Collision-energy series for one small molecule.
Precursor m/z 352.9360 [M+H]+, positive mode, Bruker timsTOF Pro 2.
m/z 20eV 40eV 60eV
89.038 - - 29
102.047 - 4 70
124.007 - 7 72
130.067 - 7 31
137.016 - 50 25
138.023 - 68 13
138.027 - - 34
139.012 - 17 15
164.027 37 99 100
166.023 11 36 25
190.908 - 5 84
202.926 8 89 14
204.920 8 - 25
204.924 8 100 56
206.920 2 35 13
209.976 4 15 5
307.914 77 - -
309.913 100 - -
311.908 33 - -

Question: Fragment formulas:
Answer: 307.914 C9H8BrClNO2S+
Question: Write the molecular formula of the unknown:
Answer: C10H10BrClN2O3S
Question: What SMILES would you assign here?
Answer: NC(=O)C1(NS(=O)(=O)c2cc(Br)ccc2Cl)CC1
Question: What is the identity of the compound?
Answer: 1-(5-bromo-2-chlorobenzenesulfonamido)cyclopropane-1-carboxamide
